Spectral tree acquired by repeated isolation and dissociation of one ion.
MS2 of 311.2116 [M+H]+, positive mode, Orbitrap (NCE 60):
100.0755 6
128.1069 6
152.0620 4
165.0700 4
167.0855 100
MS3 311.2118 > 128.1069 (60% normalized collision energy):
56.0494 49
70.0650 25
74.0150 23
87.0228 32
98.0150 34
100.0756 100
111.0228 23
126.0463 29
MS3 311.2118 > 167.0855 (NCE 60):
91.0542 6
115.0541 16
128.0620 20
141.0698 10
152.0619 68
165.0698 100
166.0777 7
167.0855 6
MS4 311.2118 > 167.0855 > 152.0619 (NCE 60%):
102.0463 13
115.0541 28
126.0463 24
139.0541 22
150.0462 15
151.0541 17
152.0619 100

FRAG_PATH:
C20H27N2O+ -(C13H13N)-> C7H14NO+
C20H27N2O+ -(C7H16N2O)-> C13H11+ -(CH3)-> C12H8+
Q: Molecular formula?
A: C20H26N2O
Q: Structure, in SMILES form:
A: c1ccc(-c2ccc(CNCCCN3CCOCC3)cc2)cc1
